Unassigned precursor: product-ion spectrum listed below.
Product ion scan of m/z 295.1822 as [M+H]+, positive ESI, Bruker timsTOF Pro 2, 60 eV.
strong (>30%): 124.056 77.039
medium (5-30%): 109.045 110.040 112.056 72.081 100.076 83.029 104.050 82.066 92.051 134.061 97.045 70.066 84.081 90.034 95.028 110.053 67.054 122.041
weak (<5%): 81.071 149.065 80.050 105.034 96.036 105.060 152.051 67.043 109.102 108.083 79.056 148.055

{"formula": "C16H23FN2O2", "smiles": "CC1(C)CC(NCC(=O)Nc2ccccc2F)C(C)(C)O1"}
